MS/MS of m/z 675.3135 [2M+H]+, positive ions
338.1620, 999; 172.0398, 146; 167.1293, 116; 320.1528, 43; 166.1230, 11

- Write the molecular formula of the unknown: C18H19N5O2
- Product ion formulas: 338.1620 C18H20N5O2+; 320.1528 C18H18N5O+; 172.0398 C10H6NO2+; 167.1293 C8H15N4+
- Assigned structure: CC(C)c1nnc2n1CCN(C(=O)c1cc3ccccc3[nH]c1=O)C2
- Which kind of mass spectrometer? Bruker timsTOF Pro 2
- CE: 20/40/60 eV combined
- CCS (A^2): 242.7
